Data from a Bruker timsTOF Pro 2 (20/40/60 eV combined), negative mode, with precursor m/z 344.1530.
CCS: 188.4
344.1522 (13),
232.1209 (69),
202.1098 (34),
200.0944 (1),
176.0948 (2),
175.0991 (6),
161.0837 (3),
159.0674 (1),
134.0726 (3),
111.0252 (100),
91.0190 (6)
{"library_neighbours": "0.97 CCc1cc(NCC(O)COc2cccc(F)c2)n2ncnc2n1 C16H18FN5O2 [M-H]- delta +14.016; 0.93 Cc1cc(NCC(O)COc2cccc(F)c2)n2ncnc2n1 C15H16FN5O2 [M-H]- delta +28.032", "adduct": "[M-H]-", "neutral_mass": "345.1601", "candidate_formulas": "C17H20FN5O2 (+0.5 ppm), C19H24ClN3O (-1.5 ppm), C14H24ClF4N3 (+2.3 ppm), C17H25F2NO2S (+8.3 ppm); 47 CHNOPSFCl formulas within 10 ppm", "formula": "C17H20FN5O2", "groups": "alcohol; benzene ring; pyrimidine; aryl fluoride", "smiles": "CC(C)c1cc(NCC(O)COc2cccc(F)c2)n2ncnc2n1", "name": "1-(3-fluorophenoxy)-3-{[5-(propan-2-yl)-[1,2,4]triazolo[1,5-a]pyrimidin-7-yl]amino}propan-2-ol"}
